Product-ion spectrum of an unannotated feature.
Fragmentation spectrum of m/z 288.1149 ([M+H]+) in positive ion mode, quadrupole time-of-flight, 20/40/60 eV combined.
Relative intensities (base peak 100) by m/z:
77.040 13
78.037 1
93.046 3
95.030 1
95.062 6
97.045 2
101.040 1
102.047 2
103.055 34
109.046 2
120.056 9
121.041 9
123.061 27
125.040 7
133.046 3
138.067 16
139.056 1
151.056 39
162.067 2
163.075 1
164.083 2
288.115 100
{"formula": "C15H14FN3O2", "smiles": "Cc1ccc(C(=O)NC2COc3ccc(F)cc3C2)nn1"}
